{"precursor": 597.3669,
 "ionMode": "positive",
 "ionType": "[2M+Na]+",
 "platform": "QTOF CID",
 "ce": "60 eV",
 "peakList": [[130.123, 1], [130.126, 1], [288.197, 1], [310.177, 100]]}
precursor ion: C36H50N2NaO4+
formula: C18H25NO2
rdbe: 7
groups: amide; alcohol; benzene ring; piperidine
name: 2-(3-cyclopropylphenyl)-1-[(2S,4S)-4-(hydroxymethyl)-2-methylpiperidin-1-yl]ethan-1-one
smiles: CC1CC(CO)CCN1C(=O)Cc1cccc(C2CC2)c1
